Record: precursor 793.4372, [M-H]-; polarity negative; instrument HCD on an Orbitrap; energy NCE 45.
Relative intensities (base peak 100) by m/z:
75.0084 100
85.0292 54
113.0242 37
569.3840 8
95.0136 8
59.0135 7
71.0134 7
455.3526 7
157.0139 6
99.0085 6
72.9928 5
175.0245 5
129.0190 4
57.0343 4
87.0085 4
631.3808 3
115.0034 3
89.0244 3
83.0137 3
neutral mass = 794.4453
diagnostic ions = 175.0245 = glucuronate minus water, 113.0242 = hexuronic-acid or hexose ring fragment, 59.0135 = acetate or sugar cross-ring ion
formula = C42H66O14
class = Lipids and lipid-like molecules > Prenol lipids > Terpene glycosides
np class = Terpenoids / Triterpenoids / Oleanane triterpenoids
groups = carboxylic acid, ester, alcohol, glycoside
smiles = CC1(C)CCC2(C(=O)OC3OC(CO)C(O)C(O)C3O)CCC3(C)C(=CCC4C5(C)CCC(OC6OC(C(=O)O)C(O)C(O)C6O)C(C)(C)C5CCC43C)C2C1
name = Wedelin
